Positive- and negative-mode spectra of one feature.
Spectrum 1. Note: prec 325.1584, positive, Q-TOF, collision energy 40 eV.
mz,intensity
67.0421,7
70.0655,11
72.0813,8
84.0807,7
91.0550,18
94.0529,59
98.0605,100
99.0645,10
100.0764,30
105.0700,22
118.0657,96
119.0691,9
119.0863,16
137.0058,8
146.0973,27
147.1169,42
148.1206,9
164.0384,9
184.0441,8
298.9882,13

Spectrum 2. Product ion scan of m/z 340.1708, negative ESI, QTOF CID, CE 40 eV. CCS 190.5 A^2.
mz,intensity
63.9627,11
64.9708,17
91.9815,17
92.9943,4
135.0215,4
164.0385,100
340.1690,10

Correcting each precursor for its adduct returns 341.1777 from 325.1584 as [M+H-NH3]+, 341.1781 from 340.1708 as [M-H]-.
FORMULA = C16H27N3O3S
FRAGMENTS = from the [M-H]- precursor, 164.0385 C5H10NO3S-; 91.9815 CH2NO2S-; 64.9708 HO2S-; 63.9627 O2S-
SMILES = CC1CN(S(=O)(=O)NCC(N)c2ccc(C(C)C)cc2)CCO1
